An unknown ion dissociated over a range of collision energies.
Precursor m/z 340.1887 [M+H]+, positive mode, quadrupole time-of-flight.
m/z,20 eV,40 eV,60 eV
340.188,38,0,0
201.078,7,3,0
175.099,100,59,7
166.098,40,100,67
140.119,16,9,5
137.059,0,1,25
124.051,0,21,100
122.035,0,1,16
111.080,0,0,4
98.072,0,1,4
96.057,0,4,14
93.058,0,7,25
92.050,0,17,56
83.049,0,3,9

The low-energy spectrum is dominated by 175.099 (C9H11N4+), the high-energy spectrum by 124.051 (C5H6N3O+).
Q: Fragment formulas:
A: 175.099 C9H11N4+; 166.098 C8H12N3O+; 140.119 C7H14N3+; 124.051 C5H6N3O+; 122.035 C5H4N3O+; 96.057 C4H6N3+; 93.058 C6H7N+; 92.050 C6H6N+
Q: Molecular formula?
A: C17H21N7O
Q: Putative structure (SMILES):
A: CCCc1cc(NC(=O)Nc2ccn(Cc3ccncc3)n2)n(C)n1
